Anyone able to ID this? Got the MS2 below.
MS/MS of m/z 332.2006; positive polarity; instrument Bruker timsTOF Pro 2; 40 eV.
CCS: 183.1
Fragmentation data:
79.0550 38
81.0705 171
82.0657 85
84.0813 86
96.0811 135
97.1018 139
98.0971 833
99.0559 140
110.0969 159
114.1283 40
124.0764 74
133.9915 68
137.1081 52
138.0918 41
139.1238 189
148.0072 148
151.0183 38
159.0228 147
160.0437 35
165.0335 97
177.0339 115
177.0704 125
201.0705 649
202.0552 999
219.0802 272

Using [M+H]+, the arithmetic 332.2006 - 1.0073 gives 331.1933 Da for M.
The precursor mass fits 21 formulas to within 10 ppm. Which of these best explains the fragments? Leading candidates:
C13H23F2N7O +0.3 ppm, 91%
C23H25NO -0.9 ppm, 56%
C15H29N3O3S +1.1 ppm, 100%
C15H27ClFN5 -1.7 ppm, 63%
Only C15H29N3O3S explains m/z 133.9915, assigning it to C3H4NO3S+; C13H23F2N7O does not.
The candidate C15H29N3O3S wins on explained fragment intensity; error +1.1 ppm, RDBE 3.
Top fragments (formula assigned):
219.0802 C8H15N2O3S+, loss of C7H15N
202.0552 C8H12NO3S+, loss of C7H18N2
201.0705 C8H13N2O2S+, loss of C7H17NO
139.1238 C8H15N2+, loss of C7H15NO3S
110.0969 C7H12N+, loss of C8H18N2O3S
98.0971 C6H12N+, loss of C9H18N2O3S
81.0705 C6H9+, loss of C9H21N3O3S
So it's CC1CCC(NS(=O)(=O)CC(=O)N2CCC(N)CC2C)CC1, which fits C15H29N3O3S.
